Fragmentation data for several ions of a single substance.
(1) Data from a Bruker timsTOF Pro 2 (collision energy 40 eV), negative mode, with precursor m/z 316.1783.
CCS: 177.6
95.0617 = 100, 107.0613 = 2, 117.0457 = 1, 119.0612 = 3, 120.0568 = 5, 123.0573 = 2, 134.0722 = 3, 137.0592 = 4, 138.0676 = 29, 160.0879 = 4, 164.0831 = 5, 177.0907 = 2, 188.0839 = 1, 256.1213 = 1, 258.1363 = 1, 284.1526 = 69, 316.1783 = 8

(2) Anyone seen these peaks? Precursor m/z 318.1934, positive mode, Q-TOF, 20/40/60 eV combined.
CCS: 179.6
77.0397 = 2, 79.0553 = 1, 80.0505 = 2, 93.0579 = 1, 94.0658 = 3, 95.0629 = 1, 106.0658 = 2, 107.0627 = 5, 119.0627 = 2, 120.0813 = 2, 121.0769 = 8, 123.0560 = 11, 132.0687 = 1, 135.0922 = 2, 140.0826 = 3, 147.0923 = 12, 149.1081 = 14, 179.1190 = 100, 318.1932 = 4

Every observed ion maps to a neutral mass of 317.1856 from 316.1783 as [M-H]-; 317.1861 from 318.1934 as [M+H]+.
Determine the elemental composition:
C16H23N5O2
Which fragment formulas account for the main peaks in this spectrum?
from the [M-H]- precursor, 284.1526 C15H18N5O-, 164.0831 C8H10N3O-, 138.0676 C6H8N3O-, 120.0568 C6H6N3-, 95.0617 C5H7N2-
Write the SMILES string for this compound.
COCCn1ncc2c1C(NC(=O)c1nc(C)[nH]c1C)CCC2
